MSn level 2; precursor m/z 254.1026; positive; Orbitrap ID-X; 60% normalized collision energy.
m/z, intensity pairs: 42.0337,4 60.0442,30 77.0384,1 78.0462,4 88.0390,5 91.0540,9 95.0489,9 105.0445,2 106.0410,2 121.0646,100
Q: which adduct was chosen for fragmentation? [M+H]+. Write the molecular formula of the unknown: C12H15NO5. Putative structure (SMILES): COc1ccc(CC(=O)NC(CO)C(=O)O)cc1.
